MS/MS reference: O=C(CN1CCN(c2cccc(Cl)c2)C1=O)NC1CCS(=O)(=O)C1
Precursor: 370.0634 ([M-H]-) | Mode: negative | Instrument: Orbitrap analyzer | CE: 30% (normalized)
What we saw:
41.998:14[CNO-] 63.962:21 78.985:41 99.019:9[C3H3N2O2-] 125.034:12 126.011:8[C6H5ClN-] 209.047:8 252.053:100
